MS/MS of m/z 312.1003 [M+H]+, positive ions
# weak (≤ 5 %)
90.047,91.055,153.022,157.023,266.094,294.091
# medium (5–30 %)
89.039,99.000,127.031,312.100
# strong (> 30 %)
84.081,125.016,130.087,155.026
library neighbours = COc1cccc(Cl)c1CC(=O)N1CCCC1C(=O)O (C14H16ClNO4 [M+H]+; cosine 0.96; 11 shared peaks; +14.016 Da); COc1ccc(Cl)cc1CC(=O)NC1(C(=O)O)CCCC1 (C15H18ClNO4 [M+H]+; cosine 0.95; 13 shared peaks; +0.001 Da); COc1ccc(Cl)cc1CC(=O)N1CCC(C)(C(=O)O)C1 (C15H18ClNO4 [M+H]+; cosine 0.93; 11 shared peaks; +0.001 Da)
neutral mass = 311.0924
formula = C15H18ClNO4
fragments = 155.026 C8H8ClO+, 130.087 C6H12NO2+, 125.016 C7H6Cl+, 89.039 C7H5+, 84.081 C5H10N+
smiles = COc1ccc(Cl)cc1CC(=O)N1CCCCC1C(=O)O
name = (2R)-1-[2-(5-chloro-2-methoxyphenyl)acetyl]piperidine-2-carboxylic acid
instrument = Bruker timsTOF Pro 2
collision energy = stepped 20/40/60 eV
ccs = 168.9
